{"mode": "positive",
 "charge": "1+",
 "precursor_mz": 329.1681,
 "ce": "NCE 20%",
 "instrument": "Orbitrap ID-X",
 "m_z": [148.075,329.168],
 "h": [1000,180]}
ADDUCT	[M+H]+
FORMULA	C19H24N2OS
SMILES	CN(C)c1ccc(C(=O)NCC2(c3cccs3)CCCC2)cc1
